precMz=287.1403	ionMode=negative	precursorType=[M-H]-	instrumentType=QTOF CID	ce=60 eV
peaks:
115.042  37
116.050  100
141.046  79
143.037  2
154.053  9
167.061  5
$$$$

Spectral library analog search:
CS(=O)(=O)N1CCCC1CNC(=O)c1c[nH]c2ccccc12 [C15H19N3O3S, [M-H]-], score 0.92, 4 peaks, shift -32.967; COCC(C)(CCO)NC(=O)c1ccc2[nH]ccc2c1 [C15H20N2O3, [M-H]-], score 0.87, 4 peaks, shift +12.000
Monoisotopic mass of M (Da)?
288.1474
Which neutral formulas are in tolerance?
C7H22FN6O3P (+0.3 ppm), C16H20N2O3 (+0.6 ppm), C14H19F3N2O (+9.1 ppm), C12H16N8O (+10.0 ppm); 21 CHNOPSFCl formulas within 10 ppm
Neutral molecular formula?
C16H20N2O3
Annotated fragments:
167.061 C11H7N2-; 141.046 C9H5N2-; 116.050 C8H6N-; 115.042 C8H5N-
Enter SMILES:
COC(=O)C(CC(C)C)NC(=O)c1cc2ccccc2[nH]1
